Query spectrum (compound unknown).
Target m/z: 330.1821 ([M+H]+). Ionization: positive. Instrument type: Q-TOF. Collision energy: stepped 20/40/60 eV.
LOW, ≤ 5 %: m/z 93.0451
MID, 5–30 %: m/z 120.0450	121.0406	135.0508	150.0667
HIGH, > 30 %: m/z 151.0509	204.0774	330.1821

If [M+H]+ is correct, the neutral compound is 330.1821 - 1.0073 = 329.1748 Da.
Entry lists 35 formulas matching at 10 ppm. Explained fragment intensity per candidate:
C11H23N9OS +0.6 ppm, 95%
C18H23N3O3 +2.7 ppm, 95%
C13H24ClN7O +5.3 ppm, 95%
C12H24N7O2P +5.8 ppm, 69%
Candidate C18H23N3O3 preferred (+2.7 ppm, RDBE 9); candidates such as C11H23N9OS achieve the same coverage only with more heteroatom kinds.
Identify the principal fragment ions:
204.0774 C10H10N3O2+, loss of C8H14O
151.0509 C7H7N2O2+, loss of C11H17NO
150.0667 C7H8N3O+, loss of C11H16O2
121.0406 C6H5N2O+, loss of C12H19NO2
93.0451 C5H5N2+, loss of C13H19NO3
Solution: 1-cyclohexyl-3-[3-(3-methoxypyridin-4-yl)-1,2,4-oxadiazol-5-yl]cyclobutan-1-ol (C18H23N3O3), SMILES c1(-c2noc(C3CC(O)(C4CCCCC4)C3)n2)ccncc1OC.
